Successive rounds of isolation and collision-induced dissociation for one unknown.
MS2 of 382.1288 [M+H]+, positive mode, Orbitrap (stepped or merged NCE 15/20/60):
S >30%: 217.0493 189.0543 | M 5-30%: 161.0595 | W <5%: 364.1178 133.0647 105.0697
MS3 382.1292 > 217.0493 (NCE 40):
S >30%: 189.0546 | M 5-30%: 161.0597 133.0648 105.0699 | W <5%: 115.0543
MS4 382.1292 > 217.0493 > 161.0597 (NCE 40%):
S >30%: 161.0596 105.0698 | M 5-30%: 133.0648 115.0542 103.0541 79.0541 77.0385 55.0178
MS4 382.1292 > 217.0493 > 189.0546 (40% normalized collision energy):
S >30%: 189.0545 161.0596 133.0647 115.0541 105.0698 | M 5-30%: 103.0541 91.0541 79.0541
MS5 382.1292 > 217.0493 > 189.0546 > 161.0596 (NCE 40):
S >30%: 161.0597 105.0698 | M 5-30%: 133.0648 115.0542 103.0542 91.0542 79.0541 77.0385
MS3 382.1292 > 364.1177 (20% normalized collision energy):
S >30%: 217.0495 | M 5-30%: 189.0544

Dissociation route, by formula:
C21H20NO6+ -(C9H11NO2)-> C12H9O4+ -(C2O2)-> C10H9O2+
C21H20NO6+ -(C9H11NO2)-> C12H9O4+ -(CO)-> C11H9O3+ -(CO)-> C10H9O2+
C21H20NO6+ -(H2O)-> C21H18NO5+
1. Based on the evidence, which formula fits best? C21H19NO6
2. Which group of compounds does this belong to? Organic acids and derivatives / Carboxylic acids and derivatives
3. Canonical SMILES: Cc1c(CC(=O)NC(Cc2ccccc2)C(=O)O)c(=O)oc2cc(O)ccc12
4. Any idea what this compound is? EiM07-28439
